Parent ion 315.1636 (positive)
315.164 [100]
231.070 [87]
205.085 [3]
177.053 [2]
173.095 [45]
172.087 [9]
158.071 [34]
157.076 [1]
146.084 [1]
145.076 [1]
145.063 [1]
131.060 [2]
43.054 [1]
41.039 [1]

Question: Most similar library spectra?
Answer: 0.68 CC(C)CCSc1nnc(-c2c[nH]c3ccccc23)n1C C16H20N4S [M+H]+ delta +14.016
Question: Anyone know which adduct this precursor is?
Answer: [M+H]+
Question: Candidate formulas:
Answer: C17H22N4S (-0.6 ppm), C16H24ClFN2O (+0.7 ppm), C18H28Cl2 (-1.5 ppm); 16 CHNOPSFCl formulas within 5 ppm
Question: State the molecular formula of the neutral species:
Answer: C17H22N4S
Question: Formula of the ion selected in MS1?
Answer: C17H23N4S+
Question: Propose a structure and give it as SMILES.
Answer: CCCCCCSc1nnc2c(n1)[nH]c1ccc(CC)cc12
Question: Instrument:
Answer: Orbitrap ID-X
Question: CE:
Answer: NCE 20/45/60 merged
